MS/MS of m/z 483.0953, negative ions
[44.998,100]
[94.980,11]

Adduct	[M+HCOO]-
Neutral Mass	438.0973
Formula	C19H17F3N4O3S
Groups	sulfonamide, benzene ring, pyrrolidine, trifluoromethyl
Smiles	O=S(=O)(c1ccc(OC(F)(F)F)cc1)N1CCC(n2cc(-c3ccccc3)nn2)C1
Instrument	Orbitrap ID-X
Collision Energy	NCE 20%
